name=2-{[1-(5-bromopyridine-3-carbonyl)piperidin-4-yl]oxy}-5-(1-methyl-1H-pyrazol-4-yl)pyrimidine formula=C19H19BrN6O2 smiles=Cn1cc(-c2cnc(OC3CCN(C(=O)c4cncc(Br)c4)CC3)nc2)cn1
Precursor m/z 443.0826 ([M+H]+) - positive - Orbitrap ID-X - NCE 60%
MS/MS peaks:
| mz | Intensity |
| :-: | :-: |
| 82.065 | 4 |
| 107.060 | 3 |
| 134.071 | 3 |
| 149.082 | 2 |
| 150.066 | 4 |
| 155.944 | 16 |
| 173.955 | 18 |
| 177.077 | 52 |
| 183.939 | 100 |
| 185.955 | 3 |
| 212.966 | 9 |
| 267.013 | 3 |
